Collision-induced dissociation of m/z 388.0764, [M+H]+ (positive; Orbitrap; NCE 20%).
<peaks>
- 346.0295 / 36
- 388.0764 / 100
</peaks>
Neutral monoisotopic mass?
387.0695
From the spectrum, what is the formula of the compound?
C17H18BrN5O
Which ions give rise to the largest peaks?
346.0295 C14H13BrN5O+
Which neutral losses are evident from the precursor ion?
C3H6 (propene) to 346.0295
Proposed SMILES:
Cc1nc(-c2cn3c(n2)-c2ccc(Br)cc2OCC3)n(C(C)C)n1
